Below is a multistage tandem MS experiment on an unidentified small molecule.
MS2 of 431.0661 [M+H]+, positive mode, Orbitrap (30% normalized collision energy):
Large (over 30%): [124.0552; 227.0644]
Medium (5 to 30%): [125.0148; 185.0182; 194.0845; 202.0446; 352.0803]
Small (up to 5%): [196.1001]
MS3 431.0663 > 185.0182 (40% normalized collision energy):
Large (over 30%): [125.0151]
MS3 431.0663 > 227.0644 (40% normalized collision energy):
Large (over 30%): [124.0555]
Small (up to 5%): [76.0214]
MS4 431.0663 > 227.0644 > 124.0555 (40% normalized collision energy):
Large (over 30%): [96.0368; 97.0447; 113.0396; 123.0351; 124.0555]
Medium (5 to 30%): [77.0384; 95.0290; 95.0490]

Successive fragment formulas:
C18H21ClFN2O3S2+ -(C11H15ClO2S)-> C7H6FN2OS+
C18H21ClFN2O3S2+ -(C8H9ClO2S)-> C10H12FN2OS+ -(C3H5NOS)-> C7H7FN+
Q: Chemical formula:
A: C18H20ClFN2O3S2
Q: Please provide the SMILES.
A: CS(=O)(=O)N(CC(=O)NCCSCc1cccc(Cl)c1)c1ccc(F)cc1
